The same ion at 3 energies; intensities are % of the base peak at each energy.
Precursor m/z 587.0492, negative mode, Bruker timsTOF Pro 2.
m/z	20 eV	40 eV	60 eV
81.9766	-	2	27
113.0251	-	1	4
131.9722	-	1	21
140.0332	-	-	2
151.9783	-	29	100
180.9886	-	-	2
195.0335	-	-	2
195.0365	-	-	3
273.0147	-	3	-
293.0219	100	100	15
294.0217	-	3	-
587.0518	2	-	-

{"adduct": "[2M-H]-", "formula": "C10H9F3N2O3S", "smiles": "c1sc(CNC(=O)C2CC2C(=O)O)nc1C(F)(F)F"}
